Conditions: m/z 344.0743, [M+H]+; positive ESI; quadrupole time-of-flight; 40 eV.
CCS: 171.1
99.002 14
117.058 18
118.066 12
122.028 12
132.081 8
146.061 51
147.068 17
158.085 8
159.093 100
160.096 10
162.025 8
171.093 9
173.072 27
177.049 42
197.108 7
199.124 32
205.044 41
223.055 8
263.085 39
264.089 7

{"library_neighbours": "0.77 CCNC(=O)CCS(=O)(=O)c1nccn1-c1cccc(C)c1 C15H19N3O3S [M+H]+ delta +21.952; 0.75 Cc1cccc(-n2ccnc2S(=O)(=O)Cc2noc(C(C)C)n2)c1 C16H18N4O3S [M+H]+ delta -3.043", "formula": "C13H17N3O4S2", "fragments": "263.085 C13H15N2O2S+, 205.044 C10H9N2OS+, 177.049 C9H9N2S+, 159.093 C10H11N2+, 99.002 C3H3N2S+", "smiles": "n1(-c2cccc(C)c2)ccnc1S(=O)(=O)CCCS(N)(=O)=O"}
